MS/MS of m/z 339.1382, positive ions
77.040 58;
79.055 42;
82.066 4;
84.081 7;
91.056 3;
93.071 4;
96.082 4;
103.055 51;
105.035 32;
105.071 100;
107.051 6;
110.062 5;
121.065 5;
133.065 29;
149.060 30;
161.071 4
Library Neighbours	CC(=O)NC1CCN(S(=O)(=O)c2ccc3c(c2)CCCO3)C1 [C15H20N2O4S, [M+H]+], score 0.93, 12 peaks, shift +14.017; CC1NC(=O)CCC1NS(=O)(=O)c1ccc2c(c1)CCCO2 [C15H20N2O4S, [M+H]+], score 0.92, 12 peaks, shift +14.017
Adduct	[M+H]+
Formula	C16H22N2O4S
Smiles	c12cc(S(=O)(=O)NC3CCC(=O)NC3(C)C)ccc1OCCC2
Instrument	Bruker timsTOF Pro 2
Collision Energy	60 eV
Ccs	181.4
